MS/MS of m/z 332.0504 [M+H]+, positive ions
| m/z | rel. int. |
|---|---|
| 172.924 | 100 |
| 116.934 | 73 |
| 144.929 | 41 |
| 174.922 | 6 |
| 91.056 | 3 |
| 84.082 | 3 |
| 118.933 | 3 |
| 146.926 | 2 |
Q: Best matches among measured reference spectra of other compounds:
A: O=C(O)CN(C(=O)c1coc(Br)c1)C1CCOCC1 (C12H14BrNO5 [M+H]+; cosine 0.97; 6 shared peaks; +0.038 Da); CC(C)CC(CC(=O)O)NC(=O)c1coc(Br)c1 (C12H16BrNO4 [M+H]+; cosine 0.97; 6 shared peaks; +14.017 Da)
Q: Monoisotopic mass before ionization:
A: 331.0419
Q: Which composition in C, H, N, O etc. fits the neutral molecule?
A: C13H18BrNO4
Q: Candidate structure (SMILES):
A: COCC1CN(C(=O)c2coc(Br)c2)CC(C)(C)O1
Q: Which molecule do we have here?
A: 4-(5-bromofuran-3-carbonyl)-6-(methoxymethyl)-2,2-dimethylmorpholine
Q: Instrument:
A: Bruker timsTOF Pro 2
Q: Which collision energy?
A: 60 eV
